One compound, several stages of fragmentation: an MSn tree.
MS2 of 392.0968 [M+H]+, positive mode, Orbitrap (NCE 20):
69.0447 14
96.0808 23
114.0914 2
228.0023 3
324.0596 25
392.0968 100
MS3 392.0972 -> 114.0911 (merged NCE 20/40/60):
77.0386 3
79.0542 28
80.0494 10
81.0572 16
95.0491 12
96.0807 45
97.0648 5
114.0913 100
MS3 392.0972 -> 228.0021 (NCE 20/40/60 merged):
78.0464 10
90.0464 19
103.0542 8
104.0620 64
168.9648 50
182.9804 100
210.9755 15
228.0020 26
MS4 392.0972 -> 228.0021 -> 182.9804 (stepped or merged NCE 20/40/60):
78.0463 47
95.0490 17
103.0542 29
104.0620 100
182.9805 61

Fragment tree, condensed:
C18H23BrN3O2+ -(C12H11BrN2O)-> C6H12NO+
C18H23BrN3O2+ -(C9H12N2O)-> C9H11BrNO+ -(CH3NO)-> C8H8Br+
Q: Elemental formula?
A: C18H22BrN3O2
Q: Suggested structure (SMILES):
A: O=C(CCc1cccc(Br)c1)NC1CC(Cn2ccnc2)CC1O
